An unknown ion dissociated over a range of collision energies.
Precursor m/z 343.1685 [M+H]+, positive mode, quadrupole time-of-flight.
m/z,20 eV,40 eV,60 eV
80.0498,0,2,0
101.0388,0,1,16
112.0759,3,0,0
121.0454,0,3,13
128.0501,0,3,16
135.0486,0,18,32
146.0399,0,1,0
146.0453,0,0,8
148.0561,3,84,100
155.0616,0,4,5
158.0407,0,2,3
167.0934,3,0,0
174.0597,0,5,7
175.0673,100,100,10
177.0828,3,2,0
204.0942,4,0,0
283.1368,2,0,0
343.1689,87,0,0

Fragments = 175.0673 C10H8FN2+
Formula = C17H19FN6O
Smiles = COC1CN(Cc2ccnn2-c2ccc(F)cc2)CC1c1c[nH]nn1
